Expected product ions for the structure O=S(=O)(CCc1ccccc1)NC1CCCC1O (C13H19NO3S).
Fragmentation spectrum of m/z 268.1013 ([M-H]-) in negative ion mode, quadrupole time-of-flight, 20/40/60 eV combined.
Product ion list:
{164.039, 100%} [C5H10NO3S-], {98.062, 71%} [C5H8NO-], {100.077, 42%} [C5H10NO-], {146.028, 34%} [C5H8NO2S-], {64.970, 6%} [HO2S-], {96.046, 2%}
